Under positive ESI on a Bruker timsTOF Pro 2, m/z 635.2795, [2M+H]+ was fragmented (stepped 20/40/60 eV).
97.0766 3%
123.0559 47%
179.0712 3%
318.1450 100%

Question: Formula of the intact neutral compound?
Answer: C16H19N3O4
Question: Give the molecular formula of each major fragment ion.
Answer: 318.1450 C16H20N3O4+, 179.0712 C10H11O3+, 123.0559 C6H7N2O+, 97.0766 C5H9N2+
Question: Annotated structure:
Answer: Cc1c(C(=O)NCCc2ccc(OCC(=O)O)cc2)cnn1C
